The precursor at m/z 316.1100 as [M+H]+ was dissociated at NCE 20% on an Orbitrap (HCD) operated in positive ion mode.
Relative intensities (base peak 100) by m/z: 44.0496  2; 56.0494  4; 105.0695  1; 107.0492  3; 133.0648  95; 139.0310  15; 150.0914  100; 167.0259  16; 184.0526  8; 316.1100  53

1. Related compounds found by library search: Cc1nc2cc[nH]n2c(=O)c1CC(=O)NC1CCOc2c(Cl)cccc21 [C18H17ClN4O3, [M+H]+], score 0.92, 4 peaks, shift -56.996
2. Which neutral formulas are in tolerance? C18H18ClNO2 (+0.4 ppm), C14H16F3N3S (+3.2 ppm), C15H19ClFNO3 (-3.3 ppm); 23 CHNOPSFCl formulas within 5 ppm
3. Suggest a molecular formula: C18H18ClNO2
4. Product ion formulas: 184.0526 C9H11ClNO+, 167.0259 C9H8ClO+, 150.0914 C9H12NO+, 139.0310 C8H8Cl+, 133.0648 C9H9O+
5. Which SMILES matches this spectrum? O=C(CCc1cccc(Cl)c1)NCC1COc2ccccc21
